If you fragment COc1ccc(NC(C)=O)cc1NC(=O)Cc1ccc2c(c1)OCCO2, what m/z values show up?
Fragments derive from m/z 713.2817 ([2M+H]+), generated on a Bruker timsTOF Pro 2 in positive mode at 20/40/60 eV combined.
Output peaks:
Big peaks [> 30 %] | 181.0981 [C9H13N2O2+]	357.1459 [C19H21N2O5+]
Mid-size peaks [5–30 %] | 139.0871 [C7H11N2O+]	149.0610 [C9H9O2+]
CCS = 265.2
